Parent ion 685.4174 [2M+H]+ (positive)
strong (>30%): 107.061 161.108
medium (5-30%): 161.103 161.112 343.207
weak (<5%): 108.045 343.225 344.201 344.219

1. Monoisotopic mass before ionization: 342.2056
2. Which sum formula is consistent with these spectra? C19H26N4O2
3. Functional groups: amide; pyridine; piperidine
4. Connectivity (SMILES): CN(C(=O)c1cc(C(C)(C)C)on1)C1CCN(c2ccccn2)CC1
5. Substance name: 5-tert-butyl-N-methyl-N-[1-(pyridin-2-yl)piperidin-4-yl]-1,2-oxazole-3-carboxamide
6. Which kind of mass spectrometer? Bruker timsTOF Pro 2
7. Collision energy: 60 eV
8. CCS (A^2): 271.8
